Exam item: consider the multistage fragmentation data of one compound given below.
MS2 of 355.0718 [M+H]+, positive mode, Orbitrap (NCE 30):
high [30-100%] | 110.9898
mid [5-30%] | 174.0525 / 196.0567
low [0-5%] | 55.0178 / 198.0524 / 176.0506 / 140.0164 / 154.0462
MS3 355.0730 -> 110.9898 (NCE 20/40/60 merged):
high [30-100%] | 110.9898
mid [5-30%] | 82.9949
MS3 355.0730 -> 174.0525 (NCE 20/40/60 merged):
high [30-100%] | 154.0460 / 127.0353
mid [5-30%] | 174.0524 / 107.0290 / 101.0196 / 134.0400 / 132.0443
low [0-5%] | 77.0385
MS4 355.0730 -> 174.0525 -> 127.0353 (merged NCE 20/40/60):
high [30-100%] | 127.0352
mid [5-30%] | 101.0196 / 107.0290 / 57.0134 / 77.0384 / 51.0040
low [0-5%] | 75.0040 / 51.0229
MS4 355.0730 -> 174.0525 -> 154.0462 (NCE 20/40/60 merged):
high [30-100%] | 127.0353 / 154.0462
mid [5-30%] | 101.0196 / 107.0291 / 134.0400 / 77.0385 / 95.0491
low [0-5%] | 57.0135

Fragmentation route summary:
C16H14F3N2O2S+ -(C11H11F3N2O)-> C5H3OS+
C16H14F3N2O2S+ -(C8H7NO2S)-> C8H7F3N+ -(CH2FN)-> C7H5F2+
C16H14F3N2O2S+ -(C8H7NO2S)-> C8H7F3N+ -(FH)-> C8H6F2N+
FORMULA: C16H13F3N2O2S
SMILES: O=C(Nc1ccccc1C(F)(F)F)C1CN(C(=O)c2cccs2)C1
